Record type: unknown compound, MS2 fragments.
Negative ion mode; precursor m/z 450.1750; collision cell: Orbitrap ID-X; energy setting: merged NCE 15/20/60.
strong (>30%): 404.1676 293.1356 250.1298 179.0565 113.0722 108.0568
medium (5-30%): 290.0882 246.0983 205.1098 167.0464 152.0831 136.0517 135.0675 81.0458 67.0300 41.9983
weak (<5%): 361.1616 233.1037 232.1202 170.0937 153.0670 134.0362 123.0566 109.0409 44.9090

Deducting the [M+HCOO]- adduct from the precursor gives 450.1750 - 44.9982 = 405.1768 Da.
51 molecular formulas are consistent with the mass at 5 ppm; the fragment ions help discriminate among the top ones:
C14H24FN7O6 -1.0 ppm, 100%
C17H23N7O5 +1.8 ppm, 100%
C20H22F3N5O -2.1 ppm, 100%
C17H31N3O4S2 +3.0 ppm, 97%
Coverage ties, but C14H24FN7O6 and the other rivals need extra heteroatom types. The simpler C17H23N7O5 is right (+1.8 ppm; RDBE 10).
Fragment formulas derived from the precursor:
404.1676 C17H22N7O5-, loss of formic acid from the adduct (CH2O2)
152.0831 C7H10N3O-, loss of C11H14N4O6
136.0517 C6H6N3O-, loss of C12H18N4O6
113.0722 C5H9N2O-, loss of C13H15N5O6
108.0568 C5H6N3-, loss of C13H18N4O7
The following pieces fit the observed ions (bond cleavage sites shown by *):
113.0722 *N1CCCC1C(N)=O
108.0568 *NC(*)Cc1cnc[nH]1
Identified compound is Taltirelin; C17H23N7O5; CN1C(=O)CC(C(=O)NC(Cc2cnc[nH]2)C(=O)N2CCCC2C(N)=O)NC1=O
